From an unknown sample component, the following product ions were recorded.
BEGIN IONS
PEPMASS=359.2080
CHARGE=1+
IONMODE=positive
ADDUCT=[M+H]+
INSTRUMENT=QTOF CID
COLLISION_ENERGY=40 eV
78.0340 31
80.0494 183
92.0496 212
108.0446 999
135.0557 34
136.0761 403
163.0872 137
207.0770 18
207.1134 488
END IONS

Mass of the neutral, [M+H]+ basis: 359.2080 - 1.0073 = 358.2007 Da
44 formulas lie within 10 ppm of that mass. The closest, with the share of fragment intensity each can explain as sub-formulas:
C19H26N4O3 +0.7 ppm, 100%
C12H26N10OS -1.3 ppm, 100%
C14H27ClN8O +3.0 ppm, 100%
C13H27N8O2P +3.5 ppm, 100%
C15H22N10O +8.1 ppm, 100%
No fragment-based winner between C19H26N4O3 and C15H22N10O; C19H26N4O3 is assigned (+0.7 ppm, RDBE 9).
Subformula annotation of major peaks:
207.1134 C11H15N2O2+, loss of C8H12N2O
163.0872 C9H11N2O+, loss of C10H16N2O2
136.0761 C8H10NO+, loss of C11H17N3O2
135.0557 C7H7N2O+, loss of C12H20N2O2
108.0446 C6H6NO+, loss of C13H21N3O2
92.0496 C6H6N+, loss of C13H21N3O3
80.0494 C5H6N+, loss of C14H21N3O3
Bond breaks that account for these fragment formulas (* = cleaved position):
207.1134 *C(=O)c1nn(CC)c2c1CC(C)OC2C
136.0761 *Cc1cccnc1OCC
92.0496 *Cc1cccnc1*
80.0494 *c1cccnc1*
The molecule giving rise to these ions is CCOc1ncccc1CNC(=O)c1nn(CC)c2c1CC(C)OC2C (C19H26N4O3).
